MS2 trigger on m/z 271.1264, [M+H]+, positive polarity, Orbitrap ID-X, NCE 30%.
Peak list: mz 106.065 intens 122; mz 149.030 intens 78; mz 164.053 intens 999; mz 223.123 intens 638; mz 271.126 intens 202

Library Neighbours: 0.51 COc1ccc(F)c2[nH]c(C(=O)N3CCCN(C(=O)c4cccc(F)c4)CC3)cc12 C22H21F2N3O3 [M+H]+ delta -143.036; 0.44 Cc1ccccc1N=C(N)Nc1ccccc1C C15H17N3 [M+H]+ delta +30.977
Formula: C16H18N2S
Fragments: 223.123 C15H15N2+, 164.053 C9H10NS+, 149.030 C8H7NS+, 106.065 C7H8N+
Groups: aniline nitrogen; thioether; benzene ring
Smiles: CSC(=Nc1ccc(C)cc1)Nc1ccc(C)cc1
